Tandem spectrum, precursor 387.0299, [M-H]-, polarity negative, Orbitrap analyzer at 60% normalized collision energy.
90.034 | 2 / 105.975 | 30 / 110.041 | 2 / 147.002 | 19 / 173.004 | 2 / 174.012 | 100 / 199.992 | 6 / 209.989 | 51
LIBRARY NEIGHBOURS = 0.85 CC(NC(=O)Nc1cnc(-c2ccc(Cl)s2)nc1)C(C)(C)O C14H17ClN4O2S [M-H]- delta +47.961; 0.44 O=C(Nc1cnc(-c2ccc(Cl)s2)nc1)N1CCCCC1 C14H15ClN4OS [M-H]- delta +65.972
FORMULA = C15H12ClF3N4OS
FRAGMENTS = 209.989 C8H5ClN3S-
GROUPS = urea, piperidine, pyrrolidine, thiophene, pyrimidine, trifluoromethyl, aryl chloride
SMILES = O=C(Nc1cnc(-c2ccc(Cl)s2)nc1)N1CC2CC2(C(F)(F)F)C1
